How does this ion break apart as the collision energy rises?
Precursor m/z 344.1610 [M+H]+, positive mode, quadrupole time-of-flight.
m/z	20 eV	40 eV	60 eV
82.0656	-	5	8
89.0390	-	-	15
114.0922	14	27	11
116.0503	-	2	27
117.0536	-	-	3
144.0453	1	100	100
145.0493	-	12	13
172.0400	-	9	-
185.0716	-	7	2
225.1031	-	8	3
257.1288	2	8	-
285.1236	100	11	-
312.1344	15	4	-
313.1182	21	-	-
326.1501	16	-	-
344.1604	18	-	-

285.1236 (C16H17N2O3+) is most intense at low collision energy but is overtaken by 144.0453 (C9H6NO+) at high collision energy.
fragments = 326.1501 C18H20N3O3+, 313.1182 C17H17N2O4+, 312.1344 C17H18N3O3+, 285.1236 C16H17N2O3+, 144.0453 C9H6NO+, 116.0503 C8H6N+, 114.0922 C6H12NO+, 89.0390 C7H5+
formula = C18H21N3O4
smiles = CNC(=O)C1(COC)CCCN1C(=O)c1cc(=O)c2ccccc2[nH]1
